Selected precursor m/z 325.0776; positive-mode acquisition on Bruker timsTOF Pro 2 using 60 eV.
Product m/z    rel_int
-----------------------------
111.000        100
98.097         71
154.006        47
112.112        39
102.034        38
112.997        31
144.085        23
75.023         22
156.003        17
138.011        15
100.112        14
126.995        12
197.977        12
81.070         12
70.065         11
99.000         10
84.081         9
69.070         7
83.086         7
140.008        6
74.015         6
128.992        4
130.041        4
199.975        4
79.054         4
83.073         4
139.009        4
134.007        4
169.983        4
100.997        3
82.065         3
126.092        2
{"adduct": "[M+H]+", "candidate_formulas": "C11H20Cl2F2O4 (-1.1 ppm), C15H17ClN2O2S (+1.2 ppm), C9H12F3N6O2P (-2.5 ppm), C16H12N4O2S (+6.9 ppm); 90 CHNOPSFCl formulas within 10 ppm", "formula": "C15H17ClN2O2S", "diagnostic_ions": "84.081 = tetrahydropyridinium (piperidine type)", "groups": "amide, thioether, benzene ring, piperidine, aryl chloride", "name": "2-[(5-chloro-1,3-benzoxazol-2-yl)sulfanyl]-1-(3-methylpiperidin-1-yl)ethan-1-one", "smiles": "CC1CCCN(C(=O)CSc2nc3cc(Cl)ccc3o2)C1"}
